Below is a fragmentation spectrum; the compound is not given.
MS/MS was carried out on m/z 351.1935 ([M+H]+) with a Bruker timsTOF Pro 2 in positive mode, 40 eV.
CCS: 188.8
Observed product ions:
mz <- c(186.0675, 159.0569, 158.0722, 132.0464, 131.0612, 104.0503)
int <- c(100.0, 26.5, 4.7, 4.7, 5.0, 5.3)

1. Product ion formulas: 186.0675 C10H8N3O+; 159.0569 C9H7N2O+; 158.0722 C9H8N3+; 131.0612 C8H7N2+; 104.0503 C7H6N+
2. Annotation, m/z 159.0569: C9H7N2O+
3. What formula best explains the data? C19H22N6O
4. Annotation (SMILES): O=C(c1ccc(-n2cncn2)c(C)c1)N1CCC(Cn2cccn2)CC1
